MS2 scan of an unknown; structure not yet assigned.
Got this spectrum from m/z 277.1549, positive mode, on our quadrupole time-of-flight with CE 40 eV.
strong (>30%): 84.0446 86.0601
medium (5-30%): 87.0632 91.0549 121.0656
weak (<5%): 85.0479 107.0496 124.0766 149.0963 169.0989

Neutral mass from [M+H]+: 277.1549 - 1.0073 = 276.1476 Da.
Tolerance 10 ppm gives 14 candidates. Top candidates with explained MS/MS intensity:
C15H20N2O3 +0.8 ppm, 95%
C8H20N8OS -1.6 ppm, 95%
C9H21N6O2P +4.6 ppm, 95%
Candidate C15H20N2O3 preferred (+0.8 ppm, RDBE 7); candidates such as C8H20N8OS achieve the same coverage only with more heteroatom kinds.
Consistent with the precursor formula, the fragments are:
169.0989 C8H13N2O2+, loss of C7H8O
124.0766 C7H10NO+, loss of C8H11NO2
121.0656 C8H9O+, loss of C7H12N2O2
107.0496 C7H7O+, loss of C8H14N2O2
91.0549 C7H7+, loss of C8H14N2O3
86.0601 C4H8NO+, loss of C11H13NO2
84.0446 C4H6NO+, loss of C11H15NO2
Bond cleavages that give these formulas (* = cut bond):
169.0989 *CC(C)NC(=O)C1CCC(=O)N1
121.0656 *COc1ccccc1C
107.0496 *Oc1ccccc1C
91.0549 *c1ccccc1C
Correct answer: Cc1ccccc1OCC(C)NC(=O)C1CCC(=O)N1 with formula C15H20N2O3
